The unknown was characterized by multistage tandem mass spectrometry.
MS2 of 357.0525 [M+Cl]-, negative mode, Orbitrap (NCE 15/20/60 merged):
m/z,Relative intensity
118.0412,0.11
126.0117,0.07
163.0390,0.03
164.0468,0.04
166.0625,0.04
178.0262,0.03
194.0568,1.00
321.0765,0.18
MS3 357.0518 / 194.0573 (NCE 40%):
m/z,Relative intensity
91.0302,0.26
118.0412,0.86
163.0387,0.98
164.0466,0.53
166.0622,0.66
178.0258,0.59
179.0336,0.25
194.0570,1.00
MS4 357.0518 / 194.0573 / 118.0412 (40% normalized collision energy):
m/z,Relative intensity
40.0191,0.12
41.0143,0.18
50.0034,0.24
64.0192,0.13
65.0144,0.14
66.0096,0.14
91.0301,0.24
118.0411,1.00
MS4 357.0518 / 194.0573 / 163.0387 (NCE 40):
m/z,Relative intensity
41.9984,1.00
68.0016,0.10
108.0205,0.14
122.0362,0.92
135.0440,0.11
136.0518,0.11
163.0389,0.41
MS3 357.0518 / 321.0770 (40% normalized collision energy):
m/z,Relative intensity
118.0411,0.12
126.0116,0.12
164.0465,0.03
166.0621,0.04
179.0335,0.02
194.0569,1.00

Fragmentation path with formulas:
C14H15Cl2N4O3-, minus C6H7Cl2N gives C8H8N3O3-, minus C2H4O3 gives C6H4N3-
C14H15Cl2N4O3-, minus C6H7Cl2N gives C8H8N3O3-, minus CH3O gives C7H5N3O2-
C14H15Cl2N4O3-, minus ClH gives C14H14ClN4O3-
formula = C14H15ClN4O3
smiles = COCc1cc(=O)n(CC(=O)Nc2ccc(Cl)cc2)c(N)n1
name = 2-[2-AMINO-4-(METHOXYMETHYL)-6-OXO-1,6-DIHYDROPYRIMIDIN-1-YL]-N-(4-CHLOROPHENYL)ACETAMIDE
